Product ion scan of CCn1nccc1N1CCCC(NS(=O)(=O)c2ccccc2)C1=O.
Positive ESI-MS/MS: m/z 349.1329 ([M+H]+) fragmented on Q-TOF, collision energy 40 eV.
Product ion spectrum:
(349.133 0.06)(C16H21N4O3S+) (180.101 0.27) (179.093 0.14)(C8H11N4O+) (164.119 0.34)(C9H14N3+) (152.070 0.09) (151.099 0.21)(C7H11N4+) (141.001 0.11)(C6H5O2S+) (138.103 0.06)(C7H12N3+) (136.088 1.00)(C7H10N3+) (135.080 0.06) (125.006 0.18)(C6H5OS+) (124.088 0.41)(C6H10N3+) (122.072 0.07)(C6H8N3+) (113.072 0.10)(C5H9N2O+) (96.056 0.10)(C4H6N3+) (77.039 0.19)(C6H5+)
Collision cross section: 178.5
